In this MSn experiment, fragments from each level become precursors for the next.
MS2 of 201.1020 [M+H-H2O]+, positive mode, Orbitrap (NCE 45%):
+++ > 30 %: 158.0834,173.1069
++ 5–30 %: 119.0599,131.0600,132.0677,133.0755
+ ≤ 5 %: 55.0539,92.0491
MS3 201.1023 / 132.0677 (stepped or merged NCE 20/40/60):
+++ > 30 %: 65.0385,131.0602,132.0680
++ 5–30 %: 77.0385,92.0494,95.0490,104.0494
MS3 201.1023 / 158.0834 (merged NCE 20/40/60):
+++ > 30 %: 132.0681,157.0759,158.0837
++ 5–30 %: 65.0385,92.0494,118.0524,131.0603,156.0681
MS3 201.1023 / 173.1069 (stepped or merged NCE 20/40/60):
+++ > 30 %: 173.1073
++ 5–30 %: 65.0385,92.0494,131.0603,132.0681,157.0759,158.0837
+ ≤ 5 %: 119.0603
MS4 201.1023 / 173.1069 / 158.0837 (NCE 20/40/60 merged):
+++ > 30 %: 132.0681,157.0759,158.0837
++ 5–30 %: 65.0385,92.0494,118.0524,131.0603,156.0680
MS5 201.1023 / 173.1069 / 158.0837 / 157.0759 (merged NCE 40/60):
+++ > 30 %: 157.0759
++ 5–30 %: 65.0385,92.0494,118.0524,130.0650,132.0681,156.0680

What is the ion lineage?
C12H13N2O+, minus C4H5O gives C8H8N2+
C12H13N2O+, minus C2H3O gives C10H10N2+
C12H13N2O+, minus CO gives C11H13N2+, minus CH3 gives C10H10N2+, minus H gives C10H9N2+
1. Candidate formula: C12H14N2O2
2. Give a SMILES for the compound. CC(C)(Cc1nc2ccccc2[nH]1)C(=O)O
3. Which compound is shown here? 3-(1H-1,3-benzodiazol-2-yl)-2,2-dimethylpropanoic acid
